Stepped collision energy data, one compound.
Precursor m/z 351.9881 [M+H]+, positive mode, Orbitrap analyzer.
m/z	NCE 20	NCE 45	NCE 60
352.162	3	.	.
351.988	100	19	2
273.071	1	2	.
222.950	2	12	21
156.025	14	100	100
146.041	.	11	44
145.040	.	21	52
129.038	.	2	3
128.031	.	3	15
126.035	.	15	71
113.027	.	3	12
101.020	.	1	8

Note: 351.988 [C14H9BrF2N3O+] is the top peak at low CE, replaced by 156.025 [C7H4F2NO+] once the energy is high.
Question: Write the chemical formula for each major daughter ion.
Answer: 222.950 C8H4BrN2O+; 156.025 C7H4F2NO+; 145.040 C8H5N2O+
Question: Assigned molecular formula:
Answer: C14H8BrF2N3O
Question: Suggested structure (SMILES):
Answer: Nc1ccc(F)c(C(=O)c2c[nH]c3ncc(Br)cc23)c1F
